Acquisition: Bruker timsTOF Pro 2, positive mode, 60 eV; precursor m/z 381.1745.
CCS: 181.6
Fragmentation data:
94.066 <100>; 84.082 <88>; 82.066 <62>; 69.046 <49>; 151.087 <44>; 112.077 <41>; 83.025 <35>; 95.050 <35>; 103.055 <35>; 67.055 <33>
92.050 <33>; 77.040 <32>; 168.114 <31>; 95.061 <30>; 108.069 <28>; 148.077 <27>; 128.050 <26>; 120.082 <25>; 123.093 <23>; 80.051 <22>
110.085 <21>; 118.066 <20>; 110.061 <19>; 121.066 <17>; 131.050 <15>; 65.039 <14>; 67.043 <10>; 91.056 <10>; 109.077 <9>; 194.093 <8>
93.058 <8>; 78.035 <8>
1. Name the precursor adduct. [M+H]+
2. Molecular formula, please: C18H22F2N4O3
3. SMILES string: Cc1noc(C2CCN(C(=O)NCCc3ccccc3OC(F)F)CC2)n1
